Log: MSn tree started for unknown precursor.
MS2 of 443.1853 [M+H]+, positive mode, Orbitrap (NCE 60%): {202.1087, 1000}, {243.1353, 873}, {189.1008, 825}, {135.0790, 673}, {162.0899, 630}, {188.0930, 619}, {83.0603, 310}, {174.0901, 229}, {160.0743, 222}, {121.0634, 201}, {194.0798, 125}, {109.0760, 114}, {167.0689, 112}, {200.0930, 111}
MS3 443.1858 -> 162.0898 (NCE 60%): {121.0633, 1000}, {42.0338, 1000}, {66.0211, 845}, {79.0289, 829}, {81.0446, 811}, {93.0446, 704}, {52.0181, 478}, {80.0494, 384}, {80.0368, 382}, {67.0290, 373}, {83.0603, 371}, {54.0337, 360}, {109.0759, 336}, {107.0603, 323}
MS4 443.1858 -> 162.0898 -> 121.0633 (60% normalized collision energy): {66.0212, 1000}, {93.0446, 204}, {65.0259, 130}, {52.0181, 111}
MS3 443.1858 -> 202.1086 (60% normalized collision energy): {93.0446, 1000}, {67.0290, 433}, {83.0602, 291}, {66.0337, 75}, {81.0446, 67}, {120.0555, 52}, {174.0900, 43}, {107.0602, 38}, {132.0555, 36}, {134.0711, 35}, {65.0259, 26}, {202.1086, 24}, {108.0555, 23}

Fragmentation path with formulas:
C21H27N6O3S+ -(C13H17N2O3S)-> C8H10N4+ -(C2H3N)-> C6H7N3+
C21H27N6O3S+ -(C11H15NO3S)-> C10H12N5+
Q: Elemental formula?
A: C21H26N6O3S
Q: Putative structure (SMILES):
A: COc1cc(S(=O)(=O)N2CCN(c3cc(-n4ccnc4C)ncn3)CC2)c(C)cc1C
